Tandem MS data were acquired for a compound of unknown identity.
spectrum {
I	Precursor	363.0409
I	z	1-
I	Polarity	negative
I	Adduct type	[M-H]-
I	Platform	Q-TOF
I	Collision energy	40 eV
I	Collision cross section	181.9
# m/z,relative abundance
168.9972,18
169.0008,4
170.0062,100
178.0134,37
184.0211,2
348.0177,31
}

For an [M-H]- ion, the uncharged species has mass 363.0409 + 1.0073 = 364.0482 Da.
161 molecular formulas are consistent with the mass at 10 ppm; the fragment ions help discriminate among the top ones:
C14H9F5N2O4 -0.2 ppm, 100%
C12H6F2N8O4 +0.5 ppm, 100%
C14H12N4O6S +1.2 ppm, 100%
C10H17FO11S +1.7 ppm, 100%
C17H11F3N2O2S -3.2 ppm, 100%
C17H11F3N2O2S and C14H9F5N2O4 tie on the fragments. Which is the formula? C17H11F3N2O2S (-3.2 ppm, RDBE 12).
Identify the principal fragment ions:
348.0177 C16H7F3N2O2S-, loss of a methyl radical (CH3)
178.0134 C9H5FNS-, loss of C8H5F2NO2
170.0062 C7H2F2NO2-, loss of C10H8FNS
168.9972 C7HF2NO2-, loss of C10H9FNS
Candidate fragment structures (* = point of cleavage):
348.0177 *Oc1c(F)cc(NC(=O)c2cnc(-c3ccccc3F)s2)cc1F
178.0134 *c1cnc(-c2ccccc2F)s1
170.0062 *Oc1c(F)cc(NC(*)=O)cc1F
168.9972 *Oc1c(F)cc(NC(*)=O)cc1F
Taken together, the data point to N-(3,5-difluoro-4-methoxyphenyl)-2-(2-fluorophenyl)-1,3-thiazole-5-carboxamide (C17H11F3N2O2S; COc1c(F)cc(NC(=O)c2cnc(-c3ccccc3F)s2)cc1F).
